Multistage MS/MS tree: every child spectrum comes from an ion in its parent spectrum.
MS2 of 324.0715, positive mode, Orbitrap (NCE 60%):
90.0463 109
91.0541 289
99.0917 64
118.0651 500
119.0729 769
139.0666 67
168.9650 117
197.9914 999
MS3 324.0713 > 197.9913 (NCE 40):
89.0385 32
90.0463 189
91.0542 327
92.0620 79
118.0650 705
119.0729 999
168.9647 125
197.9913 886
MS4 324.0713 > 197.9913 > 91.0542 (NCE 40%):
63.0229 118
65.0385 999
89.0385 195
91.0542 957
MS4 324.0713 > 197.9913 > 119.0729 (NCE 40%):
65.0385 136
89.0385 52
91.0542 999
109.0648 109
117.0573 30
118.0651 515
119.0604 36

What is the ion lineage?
C14H19BrN3O+ -(C6H10N2O)-> C8H9BrN+ -(CH2BrN)-> C7H7+
C14H19BrN3O+ -(C6H10N2O)-> C8H9BrN+ -(Br)-> C8H9N+
Question: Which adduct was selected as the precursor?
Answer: [M+H]+
Question: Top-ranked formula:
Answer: C14H18BrN3O
Question: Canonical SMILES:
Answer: Cc1ccc(NCc2nc(CC(C)C)no2)cc1Br
